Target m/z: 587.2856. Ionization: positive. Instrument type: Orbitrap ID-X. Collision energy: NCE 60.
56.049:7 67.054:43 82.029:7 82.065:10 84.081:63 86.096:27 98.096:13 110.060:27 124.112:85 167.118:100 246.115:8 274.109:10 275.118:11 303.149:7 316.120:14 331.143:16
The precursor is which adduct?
[M+H]+
neutral_monoisotopic_mass:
586.2791
Neutral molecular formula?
C33H38N4O6
Give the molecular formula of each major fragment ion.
167.118 C9H15N2O+, 124.112 C8H14N+, 84.081 C5H10N+
To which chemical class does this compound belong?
Camptothecins
NP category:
Alkaloids / Tryptophan alkaloids / Pyrroloquinoline alkaloids
What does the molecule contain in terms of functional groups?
lactone, alcohol, tertiary amine, carbamate, benzene ring, pyridine, piperidine
Q: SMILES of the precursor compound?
CCc1c2c(nc3ccc(OC(=O)N4CCC(N5CCCCC5)CC4)cc13)-c1cc3c(c(=O)n1C2)COC(=O)C3(O)CC
Compound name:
irinotecan
